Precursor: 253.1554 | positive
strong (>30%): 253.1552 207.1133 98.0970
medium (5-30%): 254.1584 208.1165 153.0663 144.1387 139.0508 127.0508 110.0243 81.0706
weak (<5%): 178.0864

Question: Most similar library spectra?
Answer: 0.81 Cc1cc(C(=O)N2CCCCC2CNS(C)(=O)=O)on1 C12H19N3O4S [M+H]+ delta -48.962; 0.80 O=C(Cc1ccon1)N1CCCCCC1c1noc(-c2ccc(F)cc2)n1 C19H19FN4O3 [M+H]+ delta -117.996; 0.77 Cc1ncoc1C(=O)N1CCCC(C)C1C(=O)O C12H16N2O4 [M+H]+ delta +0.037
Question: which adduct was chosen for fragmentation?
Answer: [M+H]+
Question: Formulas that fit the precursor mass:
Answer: C13H20N2O3 (+2.9 ppm), C12H25ClO3 (-4.4 ppm), C13H23ClF2 (+9.9 ppm); 10 CHNOPSFCl formulas within 10 ppm
Question: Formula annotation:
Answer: C13H20N2O3
Question: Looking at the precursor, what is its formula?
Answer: C13H21N2O3+
Question: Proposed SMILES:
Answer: CCOCC1CCCN(C(=O)Cc2ccon2)C1
Question: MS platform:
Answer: Bruker timsTOF Pro 2
Question: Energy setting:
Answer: 20 eV
Question: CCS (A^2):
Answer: 153.7
